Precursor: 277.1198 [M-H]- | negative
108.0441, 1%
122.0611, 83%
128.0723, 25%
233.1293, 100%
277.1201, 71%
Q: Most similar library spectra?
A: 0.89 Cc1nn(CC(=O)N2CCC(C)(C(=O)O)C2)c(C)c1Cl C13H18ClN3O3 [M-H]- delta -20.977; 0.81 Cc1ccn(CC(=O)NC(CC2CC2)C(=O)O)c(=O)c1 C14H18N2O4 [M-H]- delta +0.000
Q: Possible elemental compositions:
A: C14H18N2O4 (+1.5 ppm), C15H14N6 (-3.3 ppm), C17H17F3 (-4.2 ppm), C12H23O5P (-4.4 ppm), C13H21F2O2P (+8.5 ppm); 19 CHNOPSFCl formulas within 10 ppm
Q: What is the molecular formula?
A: C14H18N2O4
Q: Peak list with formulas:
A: 233.1293 C13H17N2O2-; 128.0723 C6H10NO2-; 122.0611 C7H8NO-
Q: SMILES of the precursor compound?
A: Cc1ccn(CC(=O)N2CC(C)C(C(=O)O)C2)c(=O)c1
Q: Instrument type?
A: Bruker timsTOF Pro 2
Q: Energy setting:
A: 20 eV
Q: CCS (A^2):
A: 169.9
